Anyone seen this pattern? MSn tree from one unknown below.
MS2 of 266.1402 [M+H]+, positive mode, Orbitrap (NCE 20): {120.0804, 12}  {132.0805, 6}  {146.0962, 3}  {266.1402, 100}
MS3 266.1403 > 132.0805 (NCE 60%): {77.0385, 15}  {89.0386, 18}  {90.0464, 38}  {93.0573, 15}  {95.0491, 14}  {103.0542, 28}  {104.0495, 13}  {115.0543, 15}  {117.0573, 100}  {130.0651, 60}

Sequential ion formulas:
C15H16N5+ -(C6H6N4)-> C9H10N+
Question: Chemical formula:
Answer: C15H15N5
Question: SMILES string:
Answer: N#Cc1cncc(N2CCCC(c3ccncc3)C2)n1
Question: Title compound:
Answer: 6-[3-(pyridin-4-yl)piperidin-1-yl]pyrazine-2-carbonitrile
